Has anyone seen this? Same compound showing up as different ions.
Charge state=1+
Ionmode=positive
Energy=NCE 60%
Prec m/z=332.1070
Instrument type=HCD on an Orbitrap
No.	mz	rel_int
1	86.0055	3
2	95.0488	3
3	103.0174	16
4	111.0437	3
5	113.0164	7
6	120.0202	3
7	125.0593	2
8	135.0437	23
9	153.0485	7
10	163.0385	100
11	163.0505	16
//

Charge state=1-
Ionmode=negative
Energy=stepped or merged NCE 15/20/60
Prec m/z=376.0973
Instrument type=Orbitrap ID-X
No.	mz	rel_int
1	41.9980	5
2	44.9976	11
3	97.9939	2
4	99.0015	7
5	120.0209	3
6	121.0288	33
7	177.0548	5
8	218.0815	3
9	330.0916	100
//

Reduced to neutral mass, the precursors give 331.0997 from 332.1070 as [M+H]+; 331.0991 from 376.0973 as [M+HCOO]-.
{"formula": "C16H17N3O3S", "fragments": "from the [M+HCOO]- precursor, 330.0916 C16H16N3O3S-; 99.0015 C3H3N2S-; 44.9976 CHO2-; 41.9980 CNO-", "smiles": "COC(=O)c1ccc(C(=O)NC2CCN(c3nccs3)C2)cc1"}
